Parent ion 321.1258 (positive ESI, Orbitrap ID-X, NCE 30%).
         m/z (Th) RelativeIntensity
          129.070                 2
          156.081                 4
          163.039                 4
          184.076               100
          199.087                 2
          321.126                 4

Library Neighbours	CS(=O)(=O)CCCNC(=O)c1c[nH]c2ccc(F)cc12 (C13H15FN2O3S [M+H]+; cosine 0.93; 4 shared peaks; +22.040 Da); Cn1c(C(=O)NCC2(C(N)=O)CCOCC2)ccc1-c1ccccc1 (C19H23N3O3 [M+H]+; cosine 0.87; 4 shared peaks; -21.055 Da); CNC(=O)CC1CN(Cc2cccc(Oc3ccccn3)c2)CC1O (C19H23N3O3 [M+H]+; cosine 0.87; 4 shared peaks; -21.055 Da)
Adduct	[M+H]+
Formula	C16H20N2O3S
Fragments	184.076 C12H10NO+; 156.081 C11H10N+
Groups	sulfonamide, benzene ring, pyridine
Smiles	CCCS(=O)(=O)N(C)Cc1cccnc1Oc1ccccc1
Name	N-METHYL-N-[(2-PHENOXYPYRIDIN-3-YL)METHYL]PROPANE-1-SULFONAMIDE
